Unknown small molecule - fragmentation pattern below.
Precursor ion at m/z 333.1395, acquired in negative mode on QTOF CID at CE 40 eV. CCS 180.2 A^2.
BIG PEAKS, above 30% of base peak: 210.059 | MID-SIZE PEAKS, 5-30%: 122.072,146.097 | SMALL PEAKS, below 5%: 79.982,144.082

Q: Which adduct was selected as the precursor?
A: [M-H]-
Q: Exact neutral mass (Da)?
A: 334.1463
Q: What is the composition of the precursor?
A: C16H21N4O2S-
Q: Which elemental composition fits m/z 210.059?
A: C10H12NO2S-
Q: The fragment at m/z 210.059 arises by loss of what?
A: C6H9N3
Q: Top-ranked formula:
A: C16H22N4O2S
Q: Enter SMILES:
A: Cc1nc(C(C)(C)NS(=O)(=O)c2ccc3c(c2)CCCC3)n[nH]1
